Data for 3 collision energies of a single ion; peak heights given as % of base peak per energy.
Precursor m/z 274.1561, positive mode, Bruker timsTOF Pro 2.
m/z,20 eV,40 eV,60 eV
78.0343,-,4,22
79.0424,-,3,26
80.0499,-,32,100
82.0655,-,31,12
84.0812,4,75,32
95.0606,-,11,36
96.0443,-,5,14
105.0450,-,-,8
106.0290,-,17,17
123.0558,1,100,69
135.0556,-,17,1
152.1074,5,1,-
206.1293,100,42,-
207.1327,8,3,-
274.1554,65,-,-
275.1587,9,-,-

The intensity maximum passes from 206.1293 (C11H16N3O+) at low energy to 80.0499 (C5H6N+) at high energy.
Fragmented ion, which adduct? [M+H]+. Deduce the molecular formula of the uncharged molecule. C15H19N3O2. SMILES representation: O=C(NC1CCN(C(=O)C2CC2)CC1)c1ccncc1. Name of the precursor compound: N-(1-cyclopropanecarbonylpiperidin-4-yl)pyridine-4-carboxamide.
